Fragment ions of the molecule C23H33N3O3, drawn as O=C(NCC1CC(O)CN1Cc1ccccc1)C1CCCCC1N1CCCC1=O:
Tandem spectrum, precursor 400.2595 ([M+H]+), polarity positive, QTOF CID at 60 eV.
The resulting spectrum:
194.1183 (4), 190.1233 (10), 172.1126 (3), 109.0658 (100), 91.0554 (89), 86.0610 (14), 81.0711 (58), 79.0555 (18), 77.0397 (3)
Ion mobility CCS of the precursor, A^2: 191.2
